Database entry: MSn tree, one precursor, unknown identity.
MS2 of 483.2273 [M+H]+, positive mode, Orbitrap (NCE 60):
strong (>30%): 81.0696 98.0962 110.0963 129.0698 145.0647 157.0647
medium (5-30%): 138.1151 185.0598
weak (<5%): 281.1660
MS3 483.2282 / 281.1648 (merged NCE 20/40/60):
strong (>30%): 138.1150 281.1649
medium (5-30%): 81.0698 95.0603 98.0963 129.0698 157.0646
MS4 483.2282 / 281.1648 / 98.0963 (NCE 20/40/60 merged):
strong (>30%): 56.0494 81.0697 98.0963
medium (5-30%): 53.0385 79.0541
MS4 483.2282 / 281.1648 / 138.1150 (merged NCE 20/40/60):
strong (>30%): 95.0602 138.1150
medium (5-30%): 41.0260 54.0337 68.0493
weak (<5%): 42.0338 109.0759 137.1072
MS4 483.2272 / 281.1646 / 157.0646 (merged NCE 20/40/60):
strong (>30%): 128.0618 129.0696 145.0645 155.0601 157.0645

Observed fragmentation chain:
C30H31N2O4+, minus C12H10O3 gives C18H21N2O+, minus C12H9NO gives C6H12N+
C30H31N2O4+, minus C12H10O3 gives C18H21N2O+, minus C10H7O gives C8H14N2+
C30H31N2O4+, minus C12H10O3 gives C18H21N2O+, minus C7H12N2 gives C11H9O+
1. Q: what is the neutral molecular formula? C30H30N2O4
2. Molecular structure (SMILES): O=C(COc1ccc2ccccc2c1)NC1CCCCC1NC(=O)COc1ccc2ccccc2c1
